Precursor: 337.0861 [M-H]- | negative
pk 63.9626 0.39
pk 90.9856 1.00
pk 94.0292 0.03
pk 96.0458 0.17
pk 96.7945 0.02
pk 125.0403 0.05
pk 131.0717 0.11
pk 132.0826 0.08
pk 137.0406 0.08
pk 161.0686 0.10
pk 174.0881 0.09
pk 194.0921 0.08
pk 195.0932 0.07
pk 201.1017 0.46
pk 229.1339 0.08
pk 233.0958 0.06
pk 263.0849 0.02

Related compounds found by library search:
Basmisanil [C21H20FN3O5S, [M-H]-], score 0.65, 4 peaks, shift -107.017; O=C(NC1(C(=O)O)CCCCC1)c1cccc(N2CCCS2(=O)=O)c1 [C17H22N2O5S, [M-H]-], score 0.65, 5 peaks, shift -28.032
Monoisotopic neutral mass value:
338.0936
Which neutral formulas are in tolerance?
C15H18N2O5S (-0.8 ppm), C14H16FN4O3P (-3.0 ppm), C10H18F4N2O4S (+3.1 ppm), C19H18N2S2 (+6.6 ppm), C13H15FN6O2S (-8.1 ppm); 95 CHNOPSFCl formulas within 10 ppm
Molecular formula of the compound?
C15H18N2O5S
What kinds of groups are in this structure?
carboxylic acid, amide, aniline nitrogen, sulfonamide, benzene ring
What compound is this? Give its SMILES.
O=C(O)CN(C(=O)c1cccc(N2CCCS2(=O)=O)c1)C1CC1
MS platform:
Bruker timsTOF Pro 2
CE:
40 eV
Collision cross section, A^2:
173.0
